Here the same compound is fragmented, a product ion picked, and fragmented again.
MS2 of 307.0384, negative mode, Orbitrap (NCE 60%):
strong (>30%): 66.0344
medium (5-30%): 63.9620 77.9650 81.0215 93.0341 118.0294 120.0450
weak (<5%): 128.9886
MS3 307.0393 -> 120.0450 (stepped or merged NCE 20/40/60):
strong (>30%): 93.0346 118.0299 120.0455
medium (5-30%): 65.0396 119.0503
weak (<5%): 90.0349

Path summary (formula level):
C13H11N2O5S- -(C6H5NO4S)-> C7H6NO-
ADDUCT: [M-H]-
FORMULA: C13H12N2O5S
SMILES: O=C(O)c1cc(S(=O)(=O)NC2COc3ccccc32)c[nH]1
